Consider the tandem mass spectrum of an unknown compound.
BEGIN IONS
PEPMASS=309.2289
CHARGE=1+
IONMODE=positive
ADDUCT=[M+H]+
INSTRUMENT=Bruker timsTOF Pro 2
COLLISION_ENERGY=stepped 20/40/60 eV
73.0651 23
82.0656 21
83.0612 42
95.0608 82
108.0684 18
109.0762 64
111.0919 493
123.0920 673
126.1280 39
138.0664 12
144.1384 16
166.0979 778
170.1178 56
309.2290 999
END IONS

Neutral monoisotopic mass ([M+H]+): 309.2289 - 1.0073 = 308.2216 Da
At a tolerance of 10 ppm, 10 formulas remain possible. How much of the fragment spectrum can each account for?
C9H28N10S -0.9 ppm, 24%
C16H28N4O2 +1.3 ppm, 98%
C11H29ClN8 +4.1 ppm, 35%
C9H25FN10O +6.3 ppm, 26%
No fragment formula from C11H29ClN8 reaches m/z 170.1178, yet C16H28N4O2 explains it as C9H16NO2+.
Fragment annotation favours C16H28N4O2, with a +1.3 ppm error and RDBE of 5.
With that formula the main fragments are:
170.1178 C9H16NO2+, loss of C7H13N3
166.0979 C8H12N3O+, loss of C8H17NO
126.1280 C8H16N+, loss of C8H13N3O2
123.0920 C7H11N2+, loss of C9H18N2O2
111.0919 C6H11N2+, loss of C10H18N2O2
109.0762 C6H9N2+, loss of C10H20N2O2
95.0608 C5H7N2+, loss of C11H22N2O2
83.0612 C4H7N2+, loss of C12H22N2O2
Fragmentation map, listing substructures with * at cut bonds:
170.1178 *C(=O)N1CC(C)(C)OC(C)(C)C1
166.0979 *C(=O)NCc1cn(C)nc1CC
123.0920 *Cc1cn(C)nc1CC
111.0919 *c1cn(C)nc1CC
In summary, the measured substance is CCc1nn(C)cc1CNC(=O)N1CC(C)(C)OC(C)(C)C1, of composition C16H28N4O2.
